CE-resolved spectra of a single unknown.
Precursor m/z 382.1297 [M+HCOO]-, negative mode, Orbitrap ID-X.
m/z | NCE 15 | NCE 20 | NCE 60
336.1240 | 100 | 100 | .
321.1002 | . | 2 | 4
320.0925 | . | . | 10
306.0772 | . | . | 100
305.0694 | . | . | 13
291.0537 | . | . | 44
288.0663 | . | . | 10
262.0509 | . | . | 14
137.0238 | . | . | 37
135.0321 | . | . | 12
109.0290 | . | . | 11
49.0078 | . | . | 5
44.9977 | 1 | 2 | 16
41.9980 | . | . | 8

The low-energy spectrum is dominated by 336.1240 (C20H18NO4-), the high-energy spectrum by 306.0772 (C18H12NO4-).
1. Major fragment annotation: 336.1240 C20H18NO4-; 320.0925 C19H14NO4-; 306.0772 C18H12NO4-; 305.0694 C18H11NO4-
2. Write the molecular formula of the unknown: C20H19NO4
3. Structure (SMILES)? COc1cc(C(=O)Nc2ccc3ccccc3c2)cc(OC)c1OC
